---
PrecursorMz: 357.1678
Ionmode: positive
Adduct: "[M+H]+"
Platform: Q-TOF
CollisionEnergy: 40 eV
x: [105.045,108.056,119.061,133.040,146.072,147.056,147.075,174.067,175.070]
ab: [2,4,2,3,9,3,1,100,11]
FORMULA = C17H20N6O3
SMILES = c1(C)cc2ncc(C(=O)N3CC(C)OC(c4nc(C)no4)C3)c(C)n2n1
